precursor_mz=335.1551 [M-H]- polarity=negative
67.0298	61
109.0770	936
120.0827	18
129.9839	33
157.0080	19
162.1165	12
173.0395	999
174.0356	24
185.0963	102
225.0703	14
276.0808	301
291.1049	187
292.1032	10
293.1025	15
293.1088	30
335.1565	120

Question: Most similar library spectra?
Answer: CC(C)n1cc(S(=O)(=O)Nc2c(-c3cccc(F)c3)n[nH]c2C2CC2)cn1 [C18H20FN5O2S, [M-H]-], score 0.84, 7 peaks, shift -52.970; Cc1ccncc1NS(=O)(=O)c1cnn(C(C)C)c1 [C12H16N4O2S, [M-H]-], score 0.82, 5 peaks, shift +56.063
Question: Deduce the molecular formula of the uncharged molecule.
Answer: C16H24N4O2S
Question: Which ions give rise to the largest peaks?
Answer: 291.1049 C14H17N3O2S-, 276.0808 C13H14N3O2S-, 129.9839 C3H2N2O2S-, 109.0770 C6H9N2-, 67.0298 C3H3N2-
Question: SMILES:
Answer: Cc1ccc(CN(C)C)cc1NS(=O)(=O)c1cnn(C(C)C)c1
Question: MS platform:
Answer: Bruker timsTOF Pro 2
Question: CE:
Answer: 40 eV
Question: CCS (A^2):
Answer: 183.3
